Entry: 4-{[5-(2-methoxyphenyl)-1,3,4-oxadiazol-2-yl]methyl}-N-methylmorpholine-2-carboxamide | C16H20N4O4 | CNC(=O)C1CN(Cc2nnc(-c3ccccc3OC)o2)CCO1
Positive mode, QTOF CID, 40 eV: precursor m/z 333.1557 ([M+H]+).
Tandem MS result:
157.098 100
114.056 17
86.061 15
98.061 6
100.076 4
96.045 2
